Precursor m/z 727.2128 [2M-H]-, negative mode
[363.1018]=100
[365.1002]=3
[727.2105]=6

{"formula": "C17H20N2O5S", "fragments": "363.1018 C17H19N2O5S-", "rdbe": "9", "instrument": "Bruker timsTOF Pro 2", "collision_energy": "20 eV", "ccs": "256.1"}
